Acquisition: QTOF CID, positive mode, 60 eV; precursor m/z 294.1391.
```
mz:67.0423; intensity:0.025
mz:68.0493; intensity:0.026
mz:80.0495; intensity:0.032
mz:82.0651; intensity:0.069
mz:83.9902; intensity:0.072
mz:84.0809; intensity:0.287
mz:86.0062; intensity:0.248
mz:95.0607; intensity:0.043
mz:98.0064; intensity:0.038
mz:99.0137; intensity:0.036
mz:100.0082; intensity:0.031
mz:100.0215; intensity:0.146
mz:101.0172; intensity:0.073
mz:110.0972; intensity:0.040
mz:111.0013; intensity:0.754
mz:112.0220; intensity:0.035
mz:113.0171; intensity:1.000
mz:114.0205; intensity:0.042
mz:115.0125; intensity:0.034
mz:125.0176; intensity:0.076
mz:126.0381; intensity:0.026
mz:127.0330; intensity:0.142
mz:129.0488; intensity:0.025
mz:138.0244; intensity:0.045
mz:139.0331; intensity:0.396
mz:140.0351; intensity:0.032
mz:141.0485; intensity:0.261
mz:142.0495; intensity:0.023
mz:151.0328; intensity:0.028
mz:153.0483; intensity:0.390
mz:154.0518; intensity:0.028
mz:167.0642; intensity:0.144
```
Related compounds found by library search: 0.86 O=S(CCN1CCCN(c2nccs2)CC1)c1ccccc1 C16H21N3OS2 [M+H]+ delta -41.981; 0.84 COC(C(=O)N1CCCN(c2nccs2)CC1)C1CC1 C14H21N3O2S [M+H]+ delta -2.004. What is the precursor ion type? [M+H]+. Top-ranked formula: C13H19N5OS. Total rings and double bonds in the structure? 7. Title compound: 1-[1-(5-methyl-1,2,4-oxadiazol-3-yl)ethyl]-4-(1,3-thiazol-2-yl)-1,4-diazepane. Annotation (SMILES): Cc1nc(C(C)N2CCCN(c3nccs3)CC2)no1.
